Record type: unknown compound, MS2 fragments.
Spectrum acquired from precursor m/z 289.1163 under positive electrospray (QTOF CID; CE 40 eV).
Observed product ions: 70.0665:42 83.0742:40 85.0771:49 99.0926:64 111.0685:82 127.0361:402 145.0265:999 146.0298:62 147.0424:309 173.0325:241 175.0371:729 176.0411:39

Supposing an [M+H]+ ion, M works out to 289.1163 - 1.0073 = 288.1090 Da.
Formula: C13H15F3N2O2, +1.6 ppm, RDBE 6 (one of 32 candidates at 10 ppm).
The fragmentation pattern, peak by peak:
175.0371 C8H6F3O+, loss of C5H10N2O
147.0424 C7H6F3+, loss of C6H10N2O2
145.0265 C7H4F3+, loss of C6H12N2O2
111.0685 C6H9NO+, loss of C7H7F3NO
99.0926 C5H11N2+, loss of C8H5F3O2
85.0771 C4H9N2+, loss of C9H7F3O2
83.0742 C5H9N+, loss of C8H7F3NO2
70.0665 C4H8N+, loss of C9H8F3NO2; pyrrolinium (proline/pyrrolidine immonium)
Fragments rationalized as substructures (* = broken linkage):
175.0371 *COc1ccc(C(F)(F)F)cc1
147.0424 *c1ccc(C(F)(F)F)cc1
145.0265 *c1ccc(C(F)(F)F)cc1
111.0685 *CC(=O)N1CCC(*)C1
ID: NC1CCN(C(=O)COc2ccc(C(F)(F)F)cc2)C1  FORMULA: C13H15F3N2O2
